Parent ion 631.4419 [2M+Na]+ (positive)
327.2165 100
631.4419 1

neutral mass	304.2263
formula	C17H28N4O
instrument	Bruker timsTOF Pro 2
collision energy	20/40/60 eV combined
ccs	244.8
